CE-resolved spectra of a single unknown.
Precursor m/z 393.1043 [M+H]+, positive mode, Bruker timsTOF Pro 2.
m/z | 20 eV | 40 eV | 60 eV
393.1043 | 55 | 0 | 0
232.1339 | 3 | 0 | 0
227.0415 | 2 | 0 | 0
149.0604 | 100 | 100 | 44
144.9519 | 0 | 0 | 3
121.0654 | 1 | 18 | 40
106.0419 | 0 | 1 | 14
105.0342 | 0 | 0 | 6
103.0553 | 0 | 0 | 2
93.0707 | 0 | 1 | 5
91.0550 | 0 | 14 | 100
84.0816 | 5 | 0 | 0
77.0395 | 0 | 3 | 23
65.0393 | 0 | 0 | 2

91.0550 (C7H7+) becomes the base peak at high energy, while 149.0604 (C9H9O2+) holds that role at low energy.
- Main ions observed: 149.0604 C9H9O2+, 121.0654 C8H9O+, 91.0550 C7H7+, 77.0395 C6H5+
- Identify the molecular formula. C19H21ClN2O3S
- What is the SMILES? COc1cc(C(=O)N2CCC(C)(NC(=O)c3cc(Cl)cs3)C2)ccc1C
